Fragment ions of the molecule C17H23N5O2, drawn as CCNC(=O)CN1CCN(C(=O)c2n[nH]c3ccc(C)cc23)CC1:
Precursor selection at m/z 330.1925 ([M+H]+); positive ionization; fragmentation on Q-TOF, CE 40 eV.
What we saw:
(99.092 | 19)
(104.050 | 3)
(158.072 | 6)
(159.056 | 100)
(172.145 | 4)
(202.098 | 18)
(228.114 | 5)
(257.141 | 11)
